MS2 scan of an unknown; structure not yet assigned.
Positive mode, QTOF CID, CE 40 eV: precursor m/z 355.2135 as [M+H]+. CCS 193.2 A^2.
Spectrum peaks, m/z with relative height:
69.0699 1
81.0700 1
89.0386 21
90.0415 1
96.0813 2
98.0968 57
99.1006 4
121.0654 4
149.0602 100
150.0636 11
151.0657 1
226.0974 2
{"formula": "C20H26N4O2", "smiles": "COCc1ccc(C(=O)N(Cc2cncnc2)C2CCCNCC2)cc1", "name": "N-(azepan-4-yl)-4-(methoxymethyl)-N-[(pyrimidin-5-yl)methyl]benzamide"}
